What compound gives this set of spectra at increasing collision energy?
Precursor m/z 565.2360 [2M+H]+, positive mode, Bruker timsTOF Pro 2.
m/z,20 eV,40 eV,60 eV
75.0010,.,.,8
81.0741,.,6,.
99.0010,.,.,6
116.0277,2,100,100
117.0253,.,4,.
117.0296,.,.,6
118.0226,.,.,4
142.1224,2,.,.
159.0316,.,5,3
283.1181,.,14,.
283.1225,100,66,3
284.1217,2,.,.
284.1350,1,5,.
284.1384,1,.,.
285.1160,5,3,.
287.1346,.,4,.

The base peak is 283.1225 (C12H19N4O2S+) when the collision energy is low and 116.0277 (C3H6N3S+) when it is high.
Determine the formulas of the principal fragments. 283.1225 C12H19N4O2S+, 116.0277 C3H6N3S+
Formula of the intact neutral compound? C12H18N4O2S
Which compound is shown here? rac-3-[(1R,5R,6S)-3-(hydroxymethyl)bicyclo[3.2.0]heptan-6-yl]-1-(5-methyl-1,3,4-thiadiazol-2-yl)urea
Give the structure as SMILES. Cc1nnc(NC(=O)NC2CC3CC(CO)CC32)s1
